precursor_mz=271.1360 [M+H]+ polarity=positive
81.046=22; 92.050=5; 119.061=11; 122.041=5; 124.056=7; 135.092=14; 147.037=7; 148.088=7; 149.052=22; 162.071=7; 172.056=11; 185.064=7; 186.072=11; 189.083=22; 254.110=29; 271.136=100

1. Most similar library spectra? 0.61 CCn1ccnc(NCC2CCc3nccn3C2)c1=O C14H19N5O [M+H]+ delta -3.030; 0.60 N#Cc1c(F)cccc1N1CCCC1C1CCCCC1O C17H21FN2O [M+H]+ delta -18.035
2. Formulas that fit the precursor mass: C15H15FN4 (+2.4 ppm), C7H19FN6O2S (+4.8 ppm), C11H24Cl2N2O (+8.0 ppm); 19 CHNOPSFCl formulas within 10 ppm
3. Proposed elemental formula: C15H15FN4
4. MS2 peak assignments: 254.110 C15H13FN3+, 189.083 C11H10FN2+, 81.046 C4H5N2+
5. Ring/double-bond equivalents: 10
6. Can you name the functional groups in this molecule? aniline nitrogen, nitrile, benzene ring, piperidine, pyrazole, aryl fluoride
7. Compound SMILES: N#Cc1c(F)cccc1N1CCCC(c2ccn[nH]2)C1
8. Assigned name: 2-fluoro-6-[3-(1H-pyrazol-5-yl)piperidin-1-yl]benzonitrile
9. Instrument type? Bruker timsTOF Pro 2
10. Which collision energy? 20/40/60 eV combined
11. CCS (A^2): 156.1
